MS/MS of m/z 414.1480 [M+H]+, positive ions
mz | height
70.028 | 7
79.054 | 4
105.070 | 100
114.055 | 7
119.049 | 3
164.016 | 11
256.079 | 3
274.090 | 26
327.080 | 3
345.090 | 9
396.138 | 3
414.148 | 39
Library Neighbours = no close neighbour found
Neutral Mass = 413.1409
Candidate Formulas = C12H27Cl2F2N5O4 (-0.2 ppm), C21H23N3O4S (-0.5 ppm), C17H27F3NO3PS (+1.4 ppm); 86 CHNOPSFCl formulas within 5 ppm
Formula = C21H23N3O4S
Rdbe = 12
Smiles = Cc1cccc(CN2N=C(C(=O)N3CCOCC3)S(=O)(=O)c3ccc(C)cc32)c1
Instrument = Orbitrap ID-X
Collision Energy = merged NCE 20/30/60
